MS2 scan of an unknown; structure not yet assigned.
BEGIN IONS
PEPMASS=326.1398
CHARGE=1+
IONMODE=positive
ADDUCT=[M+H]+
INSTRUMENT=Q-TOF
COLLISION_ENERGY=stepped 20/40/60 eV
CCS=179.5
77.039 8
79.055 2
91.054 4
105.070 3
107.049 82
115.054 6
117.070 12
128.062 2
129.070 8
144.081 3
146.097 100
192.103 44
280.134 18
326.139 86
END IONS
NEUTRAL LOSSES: CH2O2 (formic acid (or H2O + CO)) to 280.134
FORMULA: C19H19NO4
SMILES: O=C(Cc1ccc(O)cc1)N1CCC(C(=O)O)(c2ccccc2)C1
NAME: 1-[2-(4-hydroxyphenyl)acetyl]-3-phenylpyrrolidine-3-carboxylic acid
